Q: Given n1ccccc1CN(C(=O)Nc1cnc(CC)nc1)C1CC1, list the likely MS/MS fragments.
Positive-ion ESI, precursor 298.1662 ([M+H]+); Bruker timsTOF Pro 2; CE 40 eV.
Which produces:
faint [0-5%]: m/z 107.0606, 122.0711
moderate [5-30%]: m/z 92.0503, 93.0577, 132.0808, 135.0431, 149.1079
intense [30-100%]: m/z 150.0667
